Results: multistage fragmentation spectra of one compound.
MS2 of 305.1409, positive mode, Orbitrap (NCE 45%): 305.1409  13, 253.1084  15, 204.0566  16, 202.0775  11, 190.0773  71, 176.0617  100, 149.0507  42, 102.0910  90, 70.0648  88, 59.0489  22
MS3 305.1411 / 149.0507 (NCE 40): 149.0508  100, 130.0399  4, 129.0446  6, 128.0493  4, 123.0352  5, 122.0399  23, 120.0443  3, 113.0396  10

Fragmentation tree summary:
C15H18FN4O2+, minus C7H12N2O2 gives C8H6FN2+
Which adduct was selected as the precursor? [M+H]+
Which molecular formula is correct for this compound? C15H17FN4O2
Report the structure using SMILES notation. COCCN1CCN(c2ncnc3cccc(F)c23)CC1=O
